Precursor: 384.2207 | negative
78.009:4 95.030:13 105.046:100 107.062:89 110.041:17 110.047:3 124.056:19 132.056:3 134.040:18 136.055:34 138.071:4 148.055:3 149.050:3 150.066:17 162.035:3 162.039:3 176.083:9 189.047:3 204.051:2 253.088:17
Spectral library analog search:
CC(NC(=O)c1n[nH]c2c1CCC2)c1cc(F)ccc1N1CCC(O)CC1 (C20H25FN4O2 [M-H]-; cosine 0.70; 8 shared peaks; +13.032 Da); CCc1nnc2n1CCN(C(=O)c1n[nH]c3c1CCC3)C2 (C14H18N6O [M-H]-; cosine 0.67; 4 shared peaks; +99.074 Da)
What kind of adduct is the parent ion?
[M-H]-
Formula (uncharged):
C21H28FN5O
Q: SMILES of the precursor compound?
CCN1CCN(c2ccc(F)cc2C(C)NC(=O)c2n[nH]c3c2CCC3)CC1
MS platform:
Bruker timsTOF Pro 2
CE:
60 eV
CCS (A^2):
198.6
